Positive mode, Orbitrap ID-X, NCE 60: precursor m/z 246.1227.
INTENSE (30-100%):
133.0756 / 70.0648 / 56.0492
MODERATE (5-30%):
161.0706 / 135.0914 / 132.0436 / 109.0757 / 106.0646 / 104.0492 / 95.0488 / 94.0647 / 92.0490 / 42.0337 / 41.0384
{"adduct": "[M+H-H2O]+", "neutral_mass": "263.1270", "precursor_ion": "C13H16N3O2+", "fragments": "135.0914 C8H11N2+; 133.0756 C8H9N2+; 109.0757 C6H9N2+; 106.0646 C7H8N+; 94.0647 C6H8N+; 70.0648 C4H8N+; 56.0492 C3H6N+; 41.0384 C3H5+", "diagnostic_ions": "70.0648 = pyrrolinium (proline/pyrrolidine immonium)", "formula": "C13H17N3O3", "rdbe": "7", "groups": "carboxylic acid, lactam, pyrazole", "smiles": "Cc1c(C2C(C(=O)O)CC(=O)N2C2CC2)cnn1C"}
